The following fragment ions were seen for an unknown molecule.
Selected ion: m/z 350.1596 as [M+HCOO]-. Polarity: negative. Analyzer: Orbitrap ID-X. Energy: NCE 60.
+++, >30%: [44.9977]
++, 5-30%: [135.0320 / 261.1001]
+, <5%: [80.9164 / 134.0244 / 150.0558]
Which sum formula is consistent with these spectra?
C17H23NO4
Molecular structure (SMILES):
C1CC(C(=O)NC2CCOc3ccc(OC)cc32)C(CC)O1
